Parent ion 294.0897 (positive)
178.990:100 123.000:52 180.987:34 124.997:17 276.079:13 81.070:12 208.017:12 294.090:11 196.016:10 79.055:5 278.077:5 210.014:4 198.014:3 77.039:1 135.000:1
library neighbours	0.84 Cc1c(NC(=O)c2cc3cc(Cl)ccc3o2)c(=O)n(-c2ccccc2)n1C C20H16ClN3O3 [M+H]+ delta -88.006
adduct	[M+H]+
formula	C15H16ClNO3
smiles	O=C(NCC(CO)C1CC1)c1oc2ccccc2c1Cl
instrument	Bruker timsTOF Pro 2
collision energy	20/40/60 eV combined
ccs	164.4
